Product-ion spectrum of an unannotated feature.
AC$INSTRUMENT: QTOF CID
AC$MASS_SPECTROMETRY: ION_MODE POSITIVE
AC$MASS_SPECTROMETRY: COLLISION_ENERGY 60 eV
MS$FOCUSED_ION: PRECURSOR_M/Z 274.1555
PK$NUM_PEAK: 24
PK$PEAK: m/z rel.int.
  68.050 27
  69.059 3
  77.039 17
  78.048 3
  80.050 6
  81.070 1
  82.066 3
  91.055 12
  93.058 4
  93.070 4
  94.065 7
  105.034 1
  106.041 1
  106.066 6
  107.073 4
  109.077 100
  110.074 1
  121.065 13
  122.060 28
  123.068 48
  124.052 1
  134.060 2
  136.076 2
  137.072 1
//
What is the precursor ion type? [M+H]+. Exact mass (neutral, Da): 273.1477. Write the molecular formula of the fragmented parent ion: C15H20N3O2+. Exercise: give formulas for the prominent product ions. 123.068 C7H9NO+, 122.060 C7H8NO+, 121.065 C8H9O+, 109.077 C6H9N2+, 106.066 C7H8N+, 94.065 C6H8N+, 91.055 C7H7+, 77.039 C6H5+. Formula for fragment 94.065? C6H8N+. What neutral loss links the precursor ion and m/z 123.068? C8H11N2O. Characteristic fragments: 77.039 = phenyl. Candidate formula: C15H19N3O2. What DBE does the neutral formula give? 8. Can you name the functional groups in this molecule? amide; phenol; benzene ring; pyrazole. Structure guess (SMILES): Cc1cc(C)c(NC(=O)Cc2c(C)n[nH]c2C)cc1O.
